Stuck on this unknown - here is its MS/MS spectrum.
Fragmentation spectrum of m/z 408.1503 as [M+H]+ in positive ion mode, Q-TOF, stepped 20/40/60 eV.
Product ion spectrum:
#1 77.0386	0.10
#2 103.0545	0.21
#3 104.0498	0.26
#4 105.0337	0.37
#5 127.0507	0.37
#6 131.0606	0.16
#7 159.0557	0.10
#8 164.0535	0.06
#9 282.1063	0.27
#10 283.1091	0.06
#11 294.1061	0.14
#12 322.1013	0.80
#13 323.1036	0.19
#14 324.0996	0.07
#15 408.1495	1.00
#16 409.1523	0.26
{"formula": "C21H21N5O2S", "groups": "amide, imide, urea, thioether, benzene ring", "smiles": "Cc1ccc(-n2c(SCC(=O)N3CCNC3=O)nnc2-c2ccccc2)cc1C"}
